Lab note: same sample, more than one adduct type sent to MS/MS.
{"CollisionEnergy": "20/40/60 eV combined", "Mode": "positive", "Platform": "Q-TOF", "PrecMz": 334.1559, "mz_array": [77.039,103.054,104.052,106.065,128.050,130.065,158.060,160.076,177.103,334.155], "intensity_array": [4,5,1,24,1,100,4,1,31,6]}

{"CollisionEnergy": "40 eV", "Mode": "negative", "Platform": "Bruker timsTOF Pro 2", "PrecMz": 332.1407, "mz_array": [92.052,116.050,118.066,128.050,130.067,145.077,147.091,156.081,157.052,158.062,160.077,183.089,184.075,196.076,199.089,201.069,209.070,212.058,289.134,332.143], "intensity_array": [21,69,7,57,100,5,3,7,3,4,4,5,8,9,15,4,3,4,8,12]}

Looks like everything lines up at 333.1486 from 334.1559 as [M+H]+; 333.1480 from 332.1407 as [M-H]- neutral.
Question: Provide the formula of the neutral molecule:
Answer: C20H19N3O2
Question: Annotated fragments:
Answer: from the [M-H]- precursor, 199.089 C12H11N2O-, 130.067 C9H8N-, 128.050 C9H6N-, 116.050 C8H6N-, 92.052 C6H6N-
Question: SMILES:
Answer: O=C(Cc1c[nH]c2ccccc12)NC1CCN(c2ccccc2)C1=O
